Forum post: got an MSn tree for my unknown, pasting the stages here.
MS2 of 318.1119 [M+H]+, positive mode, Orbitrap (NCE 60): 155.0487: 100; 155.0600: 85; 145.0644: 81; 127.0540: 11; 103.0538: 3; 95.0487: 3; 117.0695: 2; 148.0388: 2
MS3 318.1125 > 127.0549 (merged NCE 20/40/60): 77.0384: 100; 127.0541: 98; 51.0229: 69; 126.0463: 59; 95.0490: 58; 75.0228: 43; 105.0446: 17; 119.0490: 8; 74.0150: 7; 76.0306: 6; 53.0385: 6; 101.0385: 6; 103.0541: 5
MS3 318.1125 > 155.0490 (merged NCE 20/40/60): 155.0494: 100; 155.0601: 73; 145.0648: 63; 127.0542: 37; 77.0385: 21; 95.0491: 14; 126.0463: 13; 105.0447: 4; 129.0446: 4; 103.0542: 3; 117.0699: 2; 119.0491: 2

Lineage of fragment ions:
C20H16NO3+ -(C10H9NO3)-> C10H7+
C20H16NO3+ -(C9H9NO2)-> C11H7O+
Q: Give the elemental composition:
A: C20H15NO3
Q: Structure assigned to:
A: 3-hydroxy-3-[2-(2-naphthyl)-2-oxoethyl]-1,3-dihydro-2H-indol-2-one
Q: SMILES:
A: O=C(CC1(O)C(=O)Nc2ccccc21)c1ccc2ccccc2c1
